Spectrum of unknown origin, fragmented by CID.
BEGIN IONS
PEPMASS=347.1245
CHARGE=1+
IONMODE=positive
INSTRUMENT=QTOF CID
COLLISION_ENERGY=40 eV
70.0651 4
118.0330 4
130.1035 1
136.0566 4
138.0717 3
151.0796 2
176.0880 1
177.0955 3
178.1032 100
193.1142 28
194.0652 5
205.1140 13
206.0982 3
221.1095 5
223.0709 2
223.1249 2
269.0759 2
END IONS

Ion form [M+H]+; neutral M computed as 347.1245 - 1.0073 = 346.1172.
Formula: C15H20F2N2O3S, +2.8 ppm, RDBE 6 (one of 89 candidates at 10 ppm).
Consistent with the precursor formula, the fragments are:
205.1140 C12H14FN2+, loss of C3H7FO3S
194.0652 C7H13FNO2S+, loss of C8H8FNO
118.0330 C4H8NOS+, loss of C11H13F2NO2
70.0651 C4H8N+, loss of C11H13F2NO3S
Suggested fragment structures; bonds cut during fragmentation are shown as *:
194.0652 *CCCC(*)NS(=O)(=O)CCCF
Formula C15H20F2N2O3S - structure c1(C)ccc(F)c(N2CCCC(NS(=O)(=O)CCCF)C2=O)c1.
